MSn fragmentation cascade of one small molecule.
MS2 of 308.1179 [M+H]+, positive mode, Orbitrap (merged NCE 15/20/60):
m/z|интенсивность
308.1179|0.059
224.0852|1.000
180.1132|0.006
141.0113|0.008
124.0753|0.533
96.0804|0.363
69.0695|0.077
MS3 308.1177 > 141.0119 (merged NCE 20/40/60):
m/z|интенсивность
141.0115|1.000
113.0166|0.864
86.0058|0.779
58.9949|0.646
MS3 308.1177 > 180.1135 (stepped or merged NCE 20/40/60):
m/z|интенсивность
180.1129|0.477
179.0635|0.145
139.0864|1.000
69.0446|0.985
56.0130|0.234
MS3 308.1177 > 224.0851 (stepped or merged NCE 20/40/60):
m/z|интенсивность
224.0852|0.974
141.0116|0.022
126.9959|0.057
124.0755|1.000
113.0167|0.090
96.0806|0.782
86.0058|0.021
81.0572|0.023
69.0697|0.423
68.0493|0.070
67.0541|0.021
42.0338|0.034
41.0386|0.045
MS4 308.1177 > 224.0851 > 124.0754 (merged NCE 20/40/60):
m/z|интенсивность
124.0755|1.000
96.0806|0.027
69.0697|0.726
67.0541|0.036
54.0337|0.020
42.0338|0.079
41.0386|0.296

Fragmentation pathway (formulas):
C13H18N5O2S+ -(C8H13N3O)-> C5H5N2OS+
C13H18N5O2S+ -(C4H4N2OS)-> C9H14N3O+
C13H18N5O2S+ -(C3H4N2O)-> C10H14N3OS+ -(C3H4N2S)-> C7H10NO+
{"formula": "C13H17N5O2S", "smiles": "C1CCC(c2nc(C)no2)N(CC(=O)Nc2nccs2)C1"}
